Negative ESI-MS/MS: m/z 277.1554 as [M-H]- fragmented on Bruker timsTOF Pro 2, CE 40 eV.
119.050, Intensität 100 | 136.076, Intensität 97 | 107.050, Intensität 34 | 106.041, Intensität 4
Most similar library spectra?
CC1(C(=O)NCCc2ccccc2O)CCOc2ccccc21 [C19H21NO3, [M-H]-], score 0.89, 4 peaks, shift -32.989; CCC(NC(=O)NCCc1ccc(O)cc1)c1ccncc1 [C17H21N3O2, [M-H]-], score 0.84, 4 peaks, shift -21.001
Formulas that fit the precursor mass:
C15H22N2O3 (-1.3 ppm), C10H23ClN6O (+1.8 ppm), C9H23N6O2P (+2.4 ppm), C8H22N8OS (-3.8 ppm), C11H18N8O (+8.3 ppm); 12 CHNOPSFCl formulas within 10 ppm
Suggest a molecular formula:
C15H22N2O3
Write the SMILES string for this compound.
c1cccc(O)c1CCNC(=O)NC1CCCOCC1
Name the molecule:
3-[2-(2-hydroxyphenyl)ethyl]-1-(oxepan-4-yl)urea
